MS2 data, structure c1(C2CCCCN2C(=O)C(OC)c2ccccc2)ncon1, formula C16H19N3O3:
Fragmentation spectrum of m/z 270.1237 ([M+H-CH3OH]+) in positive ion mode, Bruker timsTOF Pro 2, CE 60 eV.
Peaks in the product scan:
**>30%** 91.0545
**5-30%** 65.0388 77.0385 84.0808 104.0501 132.0444
**<5%** 79.0537 82.0653 89.0384 94.0655 105.0335 109.0771 131.0491 137.0708 144.0445
